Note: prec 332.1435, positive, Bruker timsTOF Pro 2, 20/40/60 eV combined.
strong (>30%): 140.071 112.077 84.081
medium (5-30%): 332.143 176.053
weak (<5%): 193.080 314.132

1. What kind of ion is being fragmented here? [M+H]+
2. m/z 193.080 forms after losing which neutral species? C7H9NO2
3. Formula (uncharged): C17H21N3O2S
4. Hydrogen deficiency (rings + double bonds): 9
5. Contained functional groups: amide; lactam; benzene ring; thiazole
6. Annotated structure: O=C(CN1CCCCC1=O)NCCCc1nc2ccccc2s1
